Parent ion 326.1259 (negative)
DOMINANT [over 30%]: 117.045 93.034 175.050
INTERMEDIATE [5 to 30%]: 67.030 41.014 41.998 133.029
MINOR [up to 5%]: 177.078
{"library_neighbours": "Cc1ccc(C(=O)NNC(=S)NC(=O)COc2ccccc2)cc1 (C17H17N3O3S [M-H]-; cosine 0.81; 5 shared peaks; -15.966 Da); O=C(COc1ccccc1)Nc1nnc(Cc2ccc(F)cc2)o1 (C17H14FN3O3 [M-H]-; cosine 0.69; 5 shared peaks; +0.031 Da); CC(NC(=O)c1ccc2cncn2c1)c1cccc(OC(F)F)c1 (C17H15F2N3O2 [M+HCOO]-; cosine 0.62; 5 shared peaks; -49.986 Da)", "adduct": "[M-H]-", "neutral_mass": "327.1331", "candidate_formulas": "C15H25Cl2F2N (-0.1 ppm), C16H17N5O3 (+0.1 ppm), C8H18F5N5O3 (+0.6 ppm), C13H26FNO3S2 (-1.9 ppm), C12H21F3N3O2P (+2.5 ppm); 22 CHNOPSFCl formulas within 5 ppm", "formula": "C16H17N5O3", "fragments": "177.078 C8H9N4O-; 133.029 C8H5O2-; 93.034 C6H5O-; 67.030 C3H3N2-; 41.998 CNO-; 41.014 CHN2-", "diagnostic_ions": "41.998 = cyanate", "rdbe": "11", "groups": "amide; benzene ring; pyrazole", "smiles": "CC(C)n1nccc1-c1nnc(NC(=O)COc2ccccc2)o1", "instrument": "Orbitrap ID-X", "collision_energy": "NCE 60"}
